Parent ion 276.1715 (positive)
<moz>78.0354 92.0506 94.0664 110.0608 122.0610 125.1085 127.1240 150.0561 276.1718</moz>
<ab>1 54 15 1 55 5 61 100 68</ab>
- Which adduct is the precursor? [M+H]+
- State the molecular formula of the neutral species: C15H21N3O2
- Composition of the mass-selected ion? C15H22N3O2+
- Annotate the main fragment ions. 150.0561 C8H8NO2+; 127.1240 C7H15N2+; 122.0610 C7H8NO+
- What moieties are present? amide; tertiary amine; pyridine; pyrrolidine
- Structure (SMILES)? Cc1cccn(CC(=O)N2CC3CN(C)CC3C2)c1=O
- Can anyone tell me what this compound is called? 1-{2-[(3aR,6aS)-5-methyl-octahydropyrrolo[3,4-c]pyrrol-2-yl]-2-oxoethyl}-3-methyl-1,2-dihydropyridin-2-one
- Instrument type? Bruker timsTOF Pro 2
- CE: stepped 20/40/60 eV
- CCS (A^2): 158.3
